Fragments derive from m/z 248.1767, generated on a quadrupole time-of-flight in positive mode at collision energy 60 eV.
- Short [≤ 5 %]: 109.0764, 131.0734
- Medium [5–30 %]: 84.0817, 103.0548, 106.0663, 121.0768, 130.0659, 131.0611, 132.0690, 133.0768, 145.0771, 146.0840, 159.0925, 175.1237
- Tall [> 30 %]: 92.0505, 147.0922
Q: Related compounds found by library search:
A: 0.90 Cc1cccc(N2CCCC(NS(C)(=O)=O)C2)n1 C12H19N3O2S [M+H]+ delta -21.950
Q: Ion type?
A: [M+H]+
Q: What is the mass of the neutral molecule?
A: 247.1685
Q: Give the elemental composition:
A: C14H21N3O
Q: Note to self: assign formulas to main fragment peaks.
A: 147.0922 C9H11N2+, 133.0768 C8H9N2+, 92.0505 C6H6N+
Q: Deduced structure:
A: CCC(=O)NC1CCCN(c2cccc(C)n2)C1
